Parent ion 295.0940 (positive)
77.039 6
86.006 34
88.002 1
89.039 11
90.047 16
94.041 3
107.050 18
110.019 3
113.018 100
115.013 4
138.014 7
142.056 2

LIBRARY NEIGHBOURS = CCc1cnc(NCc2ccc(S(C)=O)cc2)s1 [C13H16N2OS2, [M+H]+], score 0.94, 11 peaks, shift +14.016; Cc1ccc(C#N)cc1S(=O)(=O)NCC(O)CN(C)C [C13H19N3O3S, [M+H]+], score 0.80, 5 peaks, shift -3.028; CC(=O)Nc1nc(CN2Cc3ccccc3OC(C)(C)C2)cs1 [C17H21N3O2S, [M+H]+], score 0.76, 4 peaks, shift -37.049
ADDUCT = [M+H]+
NEUTRAL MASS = 294.0861
FORMULA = C14H18N2OS2
DIAGNOSTIC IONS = 77.039 = phenyl
SMILES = CCCc1cnc(NCc2ccc(S(C)=O)cc2)s1
INSTRUMENT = Bruker timsTOF Pro 2
COLLISION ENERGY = 60 eV
CCS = 174.8
